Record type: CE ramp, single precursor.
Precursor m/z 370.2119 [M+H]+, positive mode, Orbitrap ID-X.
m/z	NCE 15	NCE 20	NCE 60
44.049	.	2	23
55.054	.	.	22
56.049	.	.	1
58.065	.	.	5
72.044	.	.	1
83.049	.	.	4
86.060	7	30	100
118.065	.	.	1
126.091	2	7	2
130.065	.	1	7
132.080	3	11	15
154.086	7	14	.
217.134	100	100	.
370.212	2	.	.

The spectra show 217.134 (C13H17N2O+) as the strongest signal at low energy, with 86.060 (C4H8NO+) taking its place at high energy.
Formula	C21H27N3O3
Smiles	CC(NC(=O)C1CCC1)C(=O)N1CCOCC1Cc1c[nH]c2ccccc12
